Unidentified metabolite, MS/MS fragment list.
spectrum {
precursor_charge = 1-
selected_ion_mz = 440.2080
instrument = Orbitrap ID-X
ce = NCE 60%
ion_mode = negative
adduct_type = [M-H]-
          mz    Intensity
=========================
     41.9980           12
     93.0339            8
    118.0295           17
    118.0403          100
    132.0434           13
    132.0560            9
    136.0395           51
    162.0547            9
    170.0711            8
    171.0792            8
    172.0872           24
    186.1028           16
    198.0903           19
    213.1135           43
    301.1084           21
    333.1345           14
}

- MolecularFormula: C26H27N5O2
- Structural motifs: amide, methoxy, aniline nitrogen, benzene ring, pyridine, piperidine
- Any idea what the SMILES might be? COc1ccccc1C(=O)N1CCCC2(C1)Nc1cccnc1N=C2NCc1ccccc1
